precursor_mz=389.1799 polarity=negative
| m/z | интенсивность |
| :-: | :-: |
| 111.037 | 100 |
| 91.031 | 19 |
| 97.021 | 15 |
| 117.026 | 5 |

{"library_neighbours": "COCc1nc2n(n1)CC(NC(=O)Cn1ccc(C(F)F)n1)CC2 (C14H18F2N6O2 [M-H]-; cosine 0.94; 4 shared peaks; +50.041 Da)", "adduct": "[M-H]-", "candidate_formulas": "C12H26ClF3N8O (+0.4 ppm), C20H24F2N4O2 (+1.1 ppm), C19H31FO5S (-1.1 ppm), C15H24F6N4O (+4.5 ppm), C18H30O9 (-4.6 ppm); 90 CHNOPSFCl formulas within 10 ppm", "formula": "C20H24F2N4O2", "groups": "amide, benzene ring, piperidine, pyrazole", "name": "2-[3-(difluoromethyl)-1H-pyrazol-1-yl]-N-[1-(3-phenylpropanoyl)piperidin-4-yl]acetamide", "smiles": "O=C(Cn1ccc(C(F)F)n1)NC1CCN(C(=O)CCc2ccccc2)CC1", "instrument": "Bruker timsTOF Pro 2", "collision_energy": "60 eV", "ccs": "204.8"}
